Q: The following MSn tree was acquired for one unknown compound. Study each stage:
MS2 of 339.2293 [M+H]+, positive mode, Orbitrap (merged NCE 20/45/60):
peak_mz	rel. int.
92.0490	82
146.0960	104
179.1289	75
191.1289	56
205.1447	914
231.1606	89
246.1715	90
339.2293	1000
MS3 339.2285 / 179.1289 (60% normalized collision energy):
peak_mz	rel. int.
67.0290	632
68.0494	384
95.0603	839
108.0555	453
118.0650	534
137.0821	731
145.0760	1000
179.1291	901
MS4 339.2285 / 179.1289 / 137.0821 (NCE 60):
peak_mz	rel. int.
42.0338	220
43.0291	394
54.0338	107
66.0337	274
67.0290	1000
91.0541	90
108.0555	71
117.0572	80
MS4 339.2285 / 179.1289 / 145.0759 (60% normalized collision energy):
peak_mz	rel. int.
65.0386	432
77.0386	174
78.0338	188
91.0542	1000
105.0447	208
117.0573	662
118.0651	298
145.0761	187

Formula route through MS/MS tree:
C19H27N6+, minus C10H12N2 gives C9H15N4+, minus C3H6 gives C6H9N4+
C19H27N6+, minus C10H12N2 gives C9H15N4+, minus H6N2 gives C9H9N2+
{"formula": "C19H26N6", "smiles": "Cc1cc(N2CCCC2)nc(N2CCN(Cc3cccnc3)CC2)n1"}
